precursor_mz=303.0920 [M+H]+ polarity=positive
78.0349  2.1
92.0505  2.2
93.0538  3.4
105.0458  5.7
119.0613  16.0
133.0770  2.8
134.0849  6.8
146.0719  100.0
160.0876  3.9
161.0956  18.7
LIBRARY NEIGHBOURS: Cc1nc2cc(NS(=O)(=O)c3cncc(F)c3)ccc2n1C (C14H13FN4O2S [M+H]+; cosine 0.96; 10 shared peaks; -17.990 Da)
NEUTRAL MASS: 302.0837
FORMULA: C14H14N4O2S
PRECURSOR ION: C14H15N4O2S+
FRAGMENTS: 160.0876 C9H10N3+; 146.0719 C8H8N3+
SMILES: Cc1nc2cc(NS(=O)(=O)c3cccnc3)ccc2n1C
INSTRUMENT: Bruker timsTOF Pro 2
COLLISION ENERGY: 60 eV
CCS: 173.5
